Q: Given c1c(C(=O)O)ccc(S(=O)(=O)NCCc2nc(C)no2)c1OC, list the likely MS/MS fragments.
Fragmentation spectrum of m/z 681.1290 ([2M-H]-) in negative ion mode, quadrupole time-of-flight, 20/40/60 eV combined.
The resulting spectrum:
107.050 81
171.012 213
340.061 999
